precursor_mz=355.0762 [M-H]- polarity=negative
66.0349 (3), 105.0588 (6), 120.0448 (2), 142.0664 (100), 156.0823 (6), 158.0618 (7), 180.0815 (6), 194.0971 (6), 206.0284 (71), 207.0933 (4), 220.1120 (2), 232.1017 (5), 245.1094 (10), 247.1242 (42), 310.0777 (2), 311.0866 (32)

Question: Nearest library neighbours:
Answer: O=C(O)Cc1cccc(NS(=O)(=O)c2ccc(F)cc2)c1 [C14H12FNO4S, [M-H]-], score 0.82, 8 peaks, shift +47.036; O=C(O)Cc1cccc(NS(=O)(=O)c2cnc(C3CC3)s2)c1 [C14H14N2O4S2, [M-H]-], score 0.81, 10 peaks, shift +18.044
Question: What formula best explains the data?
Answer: C18H16N2O4S
Question: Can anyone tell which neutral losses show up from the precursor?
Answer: CO2 (carbon dioxide) to 311.0866
Question: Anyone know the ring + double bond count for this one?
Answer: 12
Question: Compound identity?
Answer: 2-[3-(8-methylquinoline-5-sulfonamido)phenyl]acetic acid
Question: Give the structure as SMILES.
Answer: C(C(=O)O)c1cccc(NS(=O)(=O)c2ccc(C)c3ncccc23)c1
Question: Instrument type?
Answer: Bruker timsTOF Pro 2
Question: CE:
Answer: 40 eV
Question: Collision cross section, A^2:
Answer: 180.9
